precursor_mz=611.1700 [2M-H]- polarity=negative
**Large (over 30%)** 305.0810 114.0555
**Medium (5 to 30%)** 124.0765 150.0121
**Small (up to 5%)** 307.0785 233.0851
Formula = C14H15ClN4O2
Fragments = 305.0810 C14H14ClN4O2-, 114.0555 C5H8NO2-
Rdbe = 9
Smiles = O=C(O)C1CCCN1Cc1cn(-c2ccc(Cl)cc2)nn1
Instrument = Bruker timsTOF Pro 2
Collision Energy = 20/40/60 eV combined
Ccs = 230.5
